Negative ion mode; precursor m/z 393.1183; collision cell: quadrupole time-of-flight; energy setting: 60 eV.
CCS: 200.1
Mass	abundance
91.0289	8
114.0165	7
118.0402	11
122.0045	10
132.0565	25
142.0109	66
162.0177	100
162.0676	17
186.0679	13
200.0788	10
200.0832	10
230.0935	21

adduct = [M-H]-
neutral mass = 394.1253
precursor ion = C18H16F3N4O3-
fragments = 230.0935 C12H12N3O2-, 162.0676 C8H8N3O-, 162.0177 C6H3F3NO-, 142.0109 C6H2F2NO-, 132.0565 C7H6N3-
formula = C18H17F3N4O3
groups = amide; pyridine; trifluoromethyl
smiles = O=C(NCCOc1ncccc1C(F)(F)F)c1ccnc(NC(=O)C2CC2)c1
